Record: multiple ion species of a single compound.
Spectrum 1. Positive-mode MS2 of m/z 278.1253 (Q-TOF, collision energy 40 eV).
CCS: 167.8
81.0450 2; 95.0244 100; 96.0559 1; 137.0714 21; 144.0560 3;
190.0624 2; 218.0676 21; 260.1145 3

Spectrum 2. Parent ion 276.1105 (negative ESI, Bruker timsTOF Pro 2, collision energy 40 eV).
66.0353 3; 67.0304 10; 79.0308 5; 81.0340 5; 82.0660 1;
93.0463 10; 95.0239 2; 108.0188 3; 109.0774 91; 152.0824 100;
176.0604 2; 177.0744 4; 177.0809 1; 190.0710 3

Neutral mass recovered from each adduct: 277.1180 from 278.1253 as [M+H]+, 277.1178 from 276.1105 as [M-H]-.
Formula	C12H15N5O3
Fragments	from the [M-H]- precursor, 152.0824 C7H10N3O-; 109.0774 C6H9N2-; 93.0463 C5H5N2-; 79.0308 C4H3N2-; 67.0304 C3H3N2-
Smiles	CC(C)n1ccc(C(=O)Nc2ccn(CC(=O)O)n2)n1
Name	2-{3-[1-(propan-2-yl)-1H-pyrazole-3-amido]-1H-pyrazol-1-yl}acetic acid
